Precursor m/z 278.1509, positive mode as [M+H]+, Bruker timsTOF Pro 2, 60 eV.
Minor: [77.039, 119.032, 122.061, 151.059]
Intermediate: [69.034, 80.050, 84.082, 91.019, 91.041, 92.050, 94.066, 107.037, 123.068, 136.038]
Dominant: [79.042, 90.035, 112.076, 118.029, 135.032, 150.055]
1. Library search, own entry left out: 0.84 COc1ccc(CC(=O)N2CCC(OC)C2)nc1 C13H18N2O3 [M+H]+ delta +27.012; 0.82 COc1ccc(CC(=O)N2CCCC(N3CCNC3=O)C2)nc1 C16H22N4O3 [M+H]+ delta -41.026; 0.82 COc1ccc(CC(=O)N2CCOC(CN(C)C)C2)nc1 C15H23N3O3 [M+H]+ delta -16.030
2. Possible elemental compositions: C12H24NO4P (-2.4 ppm), C14H19N3O3 (+3.5 ppm), C8H20N7O2P (+7.3 ppm), C14H22ClF2N (+9.9 ppm); 13 CHNOPSFCl formulas within 10 ppm
3. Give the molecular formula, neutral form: C14H19N3O3
4. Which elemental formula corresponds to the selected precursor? C14H20N3O3+
5. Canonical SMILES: COc1ccc(CC(=O)NCCN2CCCC2=O)nc1
